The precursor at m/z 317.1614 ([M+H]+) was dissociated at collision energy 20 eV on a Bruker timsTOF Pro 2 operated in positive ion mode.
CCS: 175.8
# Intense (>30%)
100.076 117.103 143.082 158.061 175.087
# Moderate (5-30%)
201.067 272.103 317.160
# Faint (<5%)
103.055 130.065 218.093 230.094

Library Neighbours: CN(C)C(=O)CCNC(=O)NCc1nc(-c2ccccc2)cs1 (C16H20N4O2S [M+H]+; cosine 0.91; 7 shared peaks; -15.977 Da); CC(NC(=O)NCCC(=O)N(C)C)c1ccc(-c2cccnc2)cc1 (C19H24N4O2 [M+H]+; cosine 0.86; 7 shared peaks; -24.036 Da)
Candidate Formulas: C15H28Cl2F2 (+1.6 ppm), C16H20N4O3 (+1.8 ppm), C16H28O2S2 (+3.3 ppm), C8H25ClN8OS (-6.1 ppm), C16H20F4N2 (-6.8 ppm); 36 CHNOPSFCl formulas within 10 ppm
Formula: C16H20N4O3
Fragments: 175.087 C10H11N2O+; 143.082 C6H11N2O2+; 117.103 C5H13N2O+
Smiles: CN(C)C(=O)CCNC(=O)NCc1coc(-c2ccccc2)n1
